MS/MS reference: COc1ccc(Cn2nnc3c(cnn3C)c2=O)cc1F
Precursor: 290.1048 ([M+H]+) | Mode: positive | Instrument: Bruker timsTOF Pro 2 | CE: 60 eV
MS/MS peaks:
- 77.039|61%
- 83.030|5% (C5H4F+)
- 91.055|15%
- 96.037|18% (C6H5F+)
- 97.042|14%
- 105.034|16%
- 124.032|5%
- 139.056|100% (C8H8FO+)
CCS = 220.2
